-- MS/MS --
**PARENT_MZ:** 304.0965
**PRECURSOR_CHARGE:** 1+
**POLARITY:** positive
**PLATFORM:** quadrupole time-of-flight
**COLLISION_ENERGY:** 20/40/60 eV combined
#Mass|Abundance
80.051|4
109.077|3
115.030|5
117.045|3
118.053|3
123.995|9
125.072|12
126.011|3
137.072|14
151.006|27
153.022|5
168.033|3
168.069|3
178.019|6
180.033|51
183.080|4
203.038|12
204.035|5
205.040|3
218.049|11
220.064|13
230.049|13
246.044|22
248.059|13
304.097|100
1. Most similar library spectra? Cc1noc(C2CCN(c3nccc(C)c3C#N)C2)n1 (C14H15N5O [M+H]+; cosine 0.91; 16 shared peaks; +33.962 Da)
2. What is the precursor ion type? [M+H]+
3. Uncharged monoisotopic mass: 303.0887
4. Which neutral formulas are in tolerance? C11H23ClFNOS2 (-0.5 ppm), C11H14F5NO3 (-0.5 ppm), C14H14ClN5O (+1.8 ppm), C10H20Cl2FN3O2 (-8.0 ppm), C8H19Cl2N5O3 (+9.0 ppm); 54 CHNOPSFCl formulas within 10 ppm
5. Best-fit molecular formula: C14H14ClN5O
6. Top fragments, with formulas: 248.059 C12H11ClN3O+, 246.044 C12H9ClN3O+, 220.064 C11H11ClN3+, 203.038 C11H8ClN2+, 180.033 C8H7ClN3+, 151.006 C7H4ClN2+, 137.072 C7H9N2O+, 125.072 C6H9N2O+
7. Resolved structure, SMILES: Cc1noc(C2CCN(c3ncc(Cl)c(C)c3C#N)C2)n1
